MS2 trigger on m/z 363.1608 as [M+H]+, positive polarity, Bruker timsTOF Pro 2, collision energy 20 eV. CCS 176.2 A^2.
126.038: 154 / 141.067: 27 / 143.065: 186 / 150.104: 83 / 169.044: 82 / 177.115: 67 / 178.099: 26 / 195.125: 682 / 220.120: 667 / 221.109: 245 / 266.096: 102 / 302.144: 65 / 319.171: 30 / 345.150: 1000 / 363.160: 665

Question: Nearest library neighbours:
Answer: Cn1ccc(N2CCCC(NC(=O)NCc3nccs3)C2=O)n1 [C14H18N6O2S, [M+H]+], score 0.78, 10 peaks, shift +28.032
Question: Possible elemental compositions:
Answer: C21H27FS2 (-0.8 ppm), C16H22N6O2S (+2.8 ppm), C13H18N10O3 (-7.8 ppm), C13H28FO8P (+8.1 ppm); 83 CHNOPSFCl formulas within 10 ppm
Question: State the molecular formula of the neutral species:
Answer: C16H22N6O2S
Question: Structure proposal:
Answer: Cc1nc(CNC(=O)NC2CCCN(c3ccn(C)n3)C2=O)sc1C
